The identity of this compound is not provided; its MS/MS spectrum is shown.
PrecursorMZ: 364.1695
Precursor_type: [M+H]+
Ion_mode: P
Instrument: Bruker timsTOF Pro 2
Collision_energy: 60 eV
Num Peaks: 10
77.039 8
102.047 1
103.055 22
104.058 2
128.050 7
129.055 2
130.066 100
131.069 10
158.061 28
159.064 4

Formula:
C18H25N3O3S
List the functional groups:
amide; sulfonamide; benzene ring; indole; piperidine
Compound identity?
N-methyl-N-[1-(1-methyl-1H-indole-4-carbonyl)piperidin-4-yl]ethane-1-sulfonamide
SMILES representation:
CCS(=O)(=O)N(C)C1CCN(C(=O)c2cccc3c2ccn3C)CC1
